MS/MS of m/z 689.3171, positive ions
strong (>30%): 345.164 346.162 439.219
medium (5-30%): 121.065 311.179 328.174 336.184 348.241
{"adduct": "[2M+H]+", "formula": "C19H21FN2O3", "precursor_ion": "C38H43F2N4O6+", "rdbe": "10", "smiles": "COc1cc(=O)[nH]cc1C(=O)NC1(C(C)(C)c2ccc(F)cc2)CC1", "name": "N-{1-[2-(4-fluorophenyl)propan-2-yl]cyclopropyl}-4-methoxy-6-oxo-1,6-dihydropyridine-3-carboxamide", "instrument": "Bruker timsTOF Pro 2", "collision_energy": "20 eV", "ccs": "267.2"}
